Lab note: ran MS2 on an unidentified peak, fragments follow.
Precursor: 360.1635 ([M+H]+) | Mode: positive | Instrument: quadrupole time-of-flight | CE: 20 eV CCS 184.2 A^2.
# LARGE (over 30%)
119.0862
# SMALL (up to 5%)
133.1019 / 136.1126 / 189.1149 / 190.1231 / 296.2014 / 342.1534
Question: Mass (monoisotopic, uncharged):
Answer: 359.1555
Question: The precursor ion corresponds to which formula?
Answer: C20H26NO3S+
Question: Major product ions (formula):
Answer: 136.1126 C9H14N+; 119.0862 C9H11+
Question: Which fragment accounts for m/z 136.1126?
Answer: C9H14N+
Question: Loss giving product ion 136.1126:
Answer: C11H12O3S
Question: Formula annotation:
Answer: C20H25NO3S
Question: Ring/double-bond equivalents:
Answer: 9
Question: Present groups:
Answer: amide; sulfone; benzene ring
Question: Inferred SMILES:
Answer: Cc1ccc(C)c(CS(=O)(=O)CC(=O)Nc2cccc(C(C)C)c2)c1
